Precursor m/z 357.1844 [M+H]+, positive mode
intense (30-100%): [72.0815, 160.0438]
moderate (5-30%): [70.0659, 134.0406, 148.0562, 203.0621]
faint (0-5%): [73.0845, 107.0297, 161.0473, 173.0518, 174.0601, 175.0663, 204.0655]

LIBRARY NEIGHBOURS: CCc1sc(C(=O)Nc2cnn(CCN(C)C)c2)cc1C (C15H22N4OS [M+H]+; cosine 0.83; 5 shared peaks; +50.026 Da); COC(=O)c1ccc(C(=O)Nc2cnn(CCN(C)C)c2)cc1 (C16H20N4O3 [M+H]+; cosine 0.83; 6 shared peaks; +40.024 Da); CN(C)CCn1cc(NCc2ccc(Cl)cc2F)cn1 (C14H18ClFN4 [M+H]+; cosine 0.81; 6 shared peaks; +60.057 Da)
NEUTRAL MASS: 356.1761
FORMULA: C18H21FN6O
PRECURSOR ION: C18H22FN6O+
RDBE: 11
GROUPS: amide; tertiary amine; benzene ring; pyrazole; aryl fluoride
SMILES: Cc1cc(C(=O)Nc2cnn(CCN(C)C)c2)nn1-c1ccc(F)cc1
INSTRUMENT: Bruker timsTOF Pro 2
COLLISION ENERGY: 60 eV
CCS: 200.6
